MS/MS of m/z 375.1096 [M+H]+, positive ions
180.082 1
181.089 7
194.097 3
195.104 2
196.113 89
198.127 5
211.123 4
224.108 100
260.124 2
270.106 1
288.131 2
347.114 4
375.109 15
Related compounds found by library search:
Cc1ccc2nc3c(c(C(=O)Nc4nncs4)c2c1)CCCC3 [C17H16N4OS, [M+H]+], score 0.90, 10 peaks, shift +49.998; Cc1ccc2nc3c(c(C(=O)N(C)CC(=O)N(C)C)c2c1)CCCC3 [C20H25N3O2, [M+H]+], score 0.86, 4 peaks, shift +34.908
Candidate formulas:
C11H16FN8O4P (+1.9 ppm), C18H16F2N4OS (+2.8 ppm), C10H20FN4O8P (+5.5 ppm), C14H22Cl2F6 (+5.5 ppm); 143 CHNOPSFCl formulas within 10 ppm
Chemical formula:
C18H16F2N4OS
Precursor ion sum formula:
C18H17F2N4OS+
Product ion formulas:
347.114 C17H17F2N4S+, 224.108 C15H14NO+, 211.123 C14H15N2+, 198.127 C14H16N+
Molecular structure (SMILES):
Cc1ccc2nc3c(c(C(=O)Nc4nnc(C(F)F)s4)c2c1)CCCC3
Which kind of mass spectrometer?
Bruker timsTOF Pro 2
Energy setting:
40 eV
CCS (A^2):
188.9
